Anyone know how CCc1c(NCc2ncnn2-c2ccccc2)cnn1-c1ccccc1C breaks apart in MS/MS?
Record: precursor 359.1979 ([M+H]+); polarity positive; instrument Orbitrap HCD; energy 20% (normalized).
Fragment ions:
146.071	20	C8H8N3+
185.108	3	C12H13N2+
197.107	2	C13H13N2+
201.126	5	C12H15N3+
214.134	100	C13H16N3+
359.198	35	C21H23N6+
